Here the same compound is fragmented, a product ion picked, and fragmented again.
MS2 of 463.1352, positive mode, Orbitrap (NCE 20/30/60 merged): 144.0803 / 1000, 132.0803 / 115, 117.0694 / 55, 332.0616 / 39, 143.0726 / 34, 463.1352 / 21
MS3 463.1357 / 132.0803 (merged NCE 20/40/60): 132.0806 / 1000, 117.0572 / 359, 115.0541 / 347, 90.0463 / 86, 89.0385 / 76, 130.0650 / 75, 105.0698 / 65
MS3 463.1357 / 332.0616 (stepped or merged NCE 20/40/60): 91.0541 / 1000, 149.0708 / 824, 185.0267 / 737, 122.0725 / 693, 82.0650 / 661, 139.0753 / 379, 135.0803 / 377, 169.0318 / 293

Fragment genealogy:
C22H27N2O5S2+, minus C13H17NO5S2 gives C9H10N+
C22H27N2O5S2+, minus C9H9N gives C13H18NO5S2+
- which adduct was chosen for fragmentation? [M+H]+
- State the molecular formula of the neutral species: C22H26N2O5S2
- Putative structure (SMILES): COc1ccc(S(=O)(=O)C2CS(=O)(=O)CC2NCCc2c[nH]c3ccccc23)cc1C
